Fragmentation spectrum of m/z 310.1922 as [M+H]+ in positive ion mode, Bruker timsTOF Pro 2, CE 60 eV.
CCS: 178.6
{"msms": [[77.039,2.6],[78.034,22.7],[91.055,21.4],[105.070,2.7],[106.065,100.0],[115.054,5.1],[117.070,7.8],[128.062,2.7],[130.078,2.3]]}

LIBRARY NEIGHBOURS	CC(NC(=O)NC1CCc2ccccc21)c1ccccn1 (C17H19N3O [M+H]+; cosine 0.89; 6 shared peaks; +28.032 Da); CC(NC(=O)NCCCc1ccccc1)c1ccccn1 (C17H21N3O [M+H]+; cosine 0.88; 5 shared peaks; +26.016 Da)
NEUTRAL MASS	309.1841
FORMULA	C19H23N3O
FRAGMENTS	117.070 C9H9+, 115.054 C9H7+, 106.065 C7H8N+, 91.055 C7H7+, 78.034 C5H4N+
DIAGNOSTIC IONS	91.055 = benzyl/tropylium; 77.039 = phenyl
SMILES	CC(NC(=O)N1CCC(Cc2ccccc2)C1)c1ccccn1
NAME	3-benzyl-N-[1-(pyridin-2-yl)ethyl]pyrrolidine-1-carboxamide
